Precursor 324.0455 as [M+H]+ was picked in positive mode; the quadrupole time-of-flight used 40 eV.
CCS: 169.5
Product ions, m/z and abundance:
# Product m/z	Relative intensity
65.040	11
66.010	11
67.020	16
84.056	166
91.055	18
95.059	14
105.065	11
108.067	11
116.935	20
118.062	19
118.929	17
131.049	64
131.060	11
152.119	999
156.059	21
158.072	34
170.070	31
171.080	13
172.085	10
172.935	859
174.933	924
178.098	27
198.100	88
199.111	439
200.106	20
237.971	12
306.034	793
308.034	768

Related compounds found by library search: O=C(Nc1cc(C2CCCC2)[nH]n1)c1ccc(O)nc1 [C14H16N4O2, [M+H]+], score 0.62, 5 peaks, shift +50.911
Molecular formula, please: C12H14BrN5O
Top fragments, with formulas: 306.034 C12H13BrN5+; 172.935 C4H2BrN2O+; 152.119 C8H14N3+
Q: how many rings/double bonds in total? 8
Top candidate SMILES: O=C(Nc1cc(C2CCCC2)[nH]n1)c1[nH]ncc1Br
